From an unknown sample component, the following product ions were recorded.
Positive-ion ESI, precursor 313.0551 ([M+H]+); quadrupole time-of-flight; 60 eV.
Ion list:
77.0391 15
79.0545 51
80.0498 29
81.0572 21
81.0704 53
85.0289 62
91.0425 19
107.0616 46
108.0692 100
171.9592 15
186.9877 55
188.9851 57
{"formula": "C13H17BrN2O2", "smiles": "Cc1cnc(NC(=O)CCC2CCCO2)c(Br)c1"}
